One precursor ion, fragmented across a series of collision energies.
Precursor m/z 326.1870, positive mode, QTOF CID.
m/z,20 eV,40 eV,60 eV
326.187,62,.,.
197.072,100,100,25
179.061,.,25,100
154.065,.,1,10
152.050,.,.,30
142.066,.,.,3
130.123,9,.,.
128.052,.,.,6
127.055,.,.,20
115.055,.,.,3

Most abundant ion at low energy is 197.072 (C12H9N2O+); at high energy it is 179.061 (C12H7N2+).
Adduct	[M+H]+
Fragments	197.072 C12H9N2O+; 179.061 C12H7N2+; 154.065 C11H8N+; 152.050 C11H6N+
Formula	C19H23N3O2
Smiles	c1(-c2ncccc2NC(=O)N2CC(C)OC(C)(C)C2)ccccc1
